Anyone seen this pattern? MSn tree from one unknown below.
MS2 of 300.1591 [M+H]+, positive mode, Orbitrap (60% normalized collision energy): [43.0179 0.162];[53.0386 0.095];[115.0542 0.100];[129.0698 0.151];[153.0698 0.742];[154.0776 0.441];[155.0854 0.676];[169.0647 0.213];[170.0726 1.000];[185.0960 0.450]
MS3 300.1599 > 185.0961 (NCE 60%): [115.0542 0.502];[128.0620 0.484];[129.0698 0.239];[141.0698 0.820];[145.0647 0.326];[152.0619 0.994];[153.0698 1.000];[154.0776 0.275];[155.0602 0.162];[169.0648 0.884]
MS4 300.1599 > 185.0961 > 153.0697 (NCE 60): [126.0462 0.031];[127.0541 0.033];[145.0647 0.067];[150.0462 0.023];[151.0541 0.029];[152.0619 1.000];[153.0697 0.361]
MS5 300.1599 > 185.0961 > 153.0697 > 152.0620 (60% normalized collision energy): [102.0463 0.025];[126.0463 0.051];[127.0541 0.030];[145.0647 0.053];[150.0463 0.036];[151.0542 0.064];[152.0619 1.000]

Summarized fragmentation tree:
C18H22NO3+ -(C5H9NO2)-> C13H13O+ -(CH4O)-> C12H9+ -(H)-> C12H8+
- Neutral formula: C18H21NO3
- Structure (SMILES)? c1cccc2c(CCNC(=O)C3CC(O)C3)c(OC)ccc12
